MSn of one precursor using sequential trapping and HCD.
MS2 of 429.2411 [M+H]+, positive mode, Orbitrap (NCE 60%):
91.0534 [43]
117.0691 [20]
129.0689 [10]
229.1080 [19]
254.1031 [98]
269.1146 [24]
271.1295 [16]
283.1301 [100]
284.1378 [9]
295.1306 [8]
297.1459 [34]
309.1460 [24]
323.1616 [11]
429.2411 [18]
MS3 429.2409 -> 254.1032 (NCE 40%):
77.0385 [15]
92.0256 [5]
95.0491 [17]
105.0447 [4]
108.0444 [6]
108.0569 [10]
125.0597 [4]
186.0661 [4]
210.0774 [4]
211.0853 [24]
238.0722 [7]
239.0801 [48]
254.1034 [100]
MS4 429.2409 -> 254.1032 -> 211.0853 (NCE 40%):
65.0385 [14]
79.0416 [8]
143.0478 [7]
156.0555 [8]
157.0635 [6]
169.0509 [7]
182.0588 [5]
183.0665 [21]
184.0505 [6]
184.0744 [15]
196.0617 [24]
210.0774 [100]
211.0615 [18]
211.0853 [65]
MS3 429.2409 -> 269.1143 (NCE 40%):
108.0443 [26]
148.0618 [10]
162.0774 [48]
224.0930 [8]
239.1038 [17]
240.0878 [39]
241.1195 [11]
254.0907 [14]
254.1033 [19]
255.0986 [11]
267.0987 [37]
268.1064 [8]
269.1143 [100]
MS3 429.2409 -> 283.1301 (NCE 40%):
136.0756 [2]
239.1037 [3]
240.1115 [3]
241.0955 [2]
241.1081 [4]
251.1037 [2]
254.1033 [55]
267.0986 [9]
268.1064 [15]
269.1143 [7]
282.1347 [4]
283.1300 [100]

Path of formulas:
C25H29N6O+ -(C12H17N)-> C13H12N5O+ -(C2H3O)-> C11H9N5+
C25H29N6O+ -(C12H16)-> C13H13N6O+
C25H29N6O+ -(C11H14)-> C14H15N6O+
formula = C25H28N6O
smiles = COc1ccc(Nc2nc(N3CCC(Cc4ccccc4)CC3)nc3c2cnn3C)cc1
